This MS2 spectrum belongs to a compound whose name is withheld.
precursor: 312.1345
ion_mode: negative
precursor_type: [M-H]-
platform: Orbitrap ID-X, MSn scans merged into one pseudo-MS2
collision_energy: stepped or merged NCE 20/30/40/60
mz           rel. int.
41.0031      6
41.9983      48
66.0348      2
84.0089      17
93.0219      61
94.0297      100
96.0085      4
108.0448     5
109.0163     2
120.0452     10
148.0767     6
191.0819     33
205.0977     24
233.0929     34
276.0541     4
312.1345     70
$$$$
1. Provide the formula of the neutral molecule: C17H19N3O3
2. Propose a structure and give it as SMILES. O(CC1CC1)c1cc(C(=O)NCC(O)c2ccccn2)ccn1
